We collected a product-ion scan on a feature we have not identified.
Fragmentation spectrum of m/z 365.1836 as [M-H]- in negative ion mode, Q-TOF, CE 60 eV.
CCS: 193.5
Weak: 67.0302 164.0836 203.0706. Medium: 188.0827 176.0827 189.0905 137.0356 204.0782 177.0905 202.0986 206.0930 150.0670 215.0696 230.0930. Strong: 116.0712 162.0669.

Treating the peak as [M-H]- leaves a neutral of 365.1836 + 1.0073 = 366.1909 Da.
Formula: C17H26N4O5, +1.5 ppm, RDBE 7 (one of 53 candidates at 10 ppm).
Annotated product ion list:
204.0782 C10H10N3O2-, loss of C7H15NO3
188.0827 C10H10N3O-, loss of C7H15NO4
176.0827 C9H10N3O-, loss of C8H15NO4
162.0669 C8H8N3O-, loss of C9H17NO4
116.0712 C5H10NO2-, loss of C12H15N3O3
Bond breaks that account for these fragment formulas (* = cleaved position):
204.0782 *CCc1c(*)nc(N2CCOCC2)[nH]c1=O
116.0712 *N(CCC)CC(=O)O
Result: 2-{3-[4-methyl-2-(morpholin-4-yl)-6-oxo-1,6-dihydropyrimidin-5-yl]-N-propylpropanamido}acetic acid | C17H26N4O5 | C1COCCN1c1nc(C)c(CCC(=O)N(CCC)CC(=O)O)c(=O)[nH]1
